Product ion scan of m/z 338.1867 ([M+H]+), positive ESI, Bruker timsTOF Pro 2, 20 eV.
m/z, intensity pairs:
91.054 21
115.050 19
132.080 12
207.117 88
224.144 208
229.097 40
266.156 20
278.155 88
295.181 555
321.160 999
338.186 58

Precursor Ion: C20H24N3O2+
Neutral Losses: H3N (ammonia) to 321.160, CHNO (isocyanic acid) to 295.181
Formula: C20H23N3O2
Rdbe: 11
Groups: amide; urea; benzene ring
Smiles: NC(=O)NCCC(=O)N1CCc2ccccc2C1Cc1ccccc1
